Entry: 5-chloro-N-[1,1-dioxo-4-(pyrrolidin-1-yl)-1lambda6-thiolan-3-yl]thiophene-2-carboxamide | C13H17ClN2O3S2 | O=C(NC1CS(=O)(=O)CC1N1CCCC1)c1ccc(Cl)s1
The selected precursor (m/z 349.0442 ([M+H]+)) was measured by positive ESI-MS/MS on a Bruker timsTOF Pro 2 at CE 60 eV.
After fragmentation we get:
{72.9842   77; 108.9983   21 <C5H3NS+>; 116.9564   116 <C4H2ClS+>; 143.9675   292 <C5H3ClNS+>; 144.9513   1000 <C5H2ClOS+>; 169.9832   21 <C7H5ClNS+>}
Ion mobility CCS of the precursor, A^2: 179.5
